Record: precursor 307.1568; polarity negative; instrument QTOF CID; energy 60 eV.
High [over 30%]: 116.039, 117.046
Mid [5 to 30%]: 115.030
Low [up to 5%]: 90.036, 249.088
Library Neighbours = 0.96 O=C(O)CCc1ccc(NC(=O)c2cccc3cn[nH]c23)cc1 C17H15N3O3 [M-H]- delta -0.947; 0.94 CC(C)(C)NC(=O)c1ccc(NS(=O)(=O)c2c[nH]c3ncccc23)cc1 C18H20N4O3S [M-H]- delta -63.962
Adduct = [M-H]-
Formula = C18H20N4O
Smiles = CN(C)CCc1ccc(NC(=O)c2cccc3cn[nH]c23)cc1
